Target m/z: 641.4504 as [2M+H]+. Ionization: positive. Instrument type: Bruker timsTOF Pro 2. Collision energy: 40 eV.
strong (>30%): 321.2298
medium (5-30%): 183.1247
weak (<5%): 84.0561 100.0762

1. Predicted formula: C17H28N4O2
2. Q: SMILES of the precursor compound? COC1CC(c2nncn2C)N(C(=O)C2CCC(C)(C)CC2)C1
